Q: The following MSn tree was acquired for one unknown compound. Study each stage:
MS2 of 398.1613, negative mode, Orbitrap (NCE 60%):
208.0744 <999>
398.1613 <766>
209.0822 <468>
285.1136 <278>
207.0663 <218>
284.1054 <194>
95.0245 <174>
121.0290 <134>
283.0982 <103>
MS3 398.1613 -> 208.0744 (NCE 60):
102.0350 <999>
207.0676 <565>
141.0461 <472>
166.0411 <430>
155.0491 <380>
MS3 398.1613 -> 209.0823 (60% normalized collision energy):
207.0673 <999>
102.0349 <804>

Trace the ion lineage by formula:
C23H20N5O2- -(C11H12NO2)-> C12H8N4-
C23H20N5O2- -(C11H11NO2)-> C12H9N4-
Ion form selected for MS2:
[M-H]-
Provide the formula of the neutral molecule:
C23H21N5O2
Can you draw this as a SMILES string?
O=C(c1cccc(Nc2c(-c3ccccc3)nc3cnccn23)c1)N1CCOCC1
So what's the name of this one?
N-[3-(MORPHOLINE-4-CARBONYL)PHENYL]-2-PHENYLIMIDAZO[1,2-A]PYRAZIN-3-AMINE
